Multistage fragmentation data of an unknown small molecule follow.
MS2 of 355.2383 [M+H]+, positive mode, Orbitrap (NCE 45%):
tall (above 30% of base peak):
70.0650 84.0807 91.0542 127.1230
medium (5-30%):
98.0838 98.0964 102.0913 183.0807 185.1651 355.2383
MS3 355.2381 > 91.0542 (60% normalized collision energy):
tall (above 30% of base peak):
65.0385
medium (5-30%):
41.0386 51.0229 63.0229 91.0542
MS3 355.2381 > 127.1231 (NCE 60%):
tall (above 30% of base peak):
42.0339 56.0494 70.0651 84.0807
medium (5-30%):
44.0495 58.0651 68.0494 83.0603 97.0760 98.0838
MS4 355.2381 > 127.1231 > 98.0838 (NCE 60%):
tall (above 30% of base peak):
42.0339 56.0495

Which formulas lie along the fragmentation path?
C22H31N2O2+ -(C15H24N2O2)-> C7H7+
C22H31N2O2+ -(C15H16O2)-> C7H15N2+ -(C2H5)-> C5H10N2+
Which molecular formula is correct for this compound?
C22H30N2O2
What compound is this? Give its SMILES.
OCCCN1CCN(CCCOc2ccccc2-c2ccccc2)CC1
Compound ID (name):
3-{4-[3-([1,1'-biphenyl]-2-yloxy)propyl]-1-piperazinyl}-1-propanol
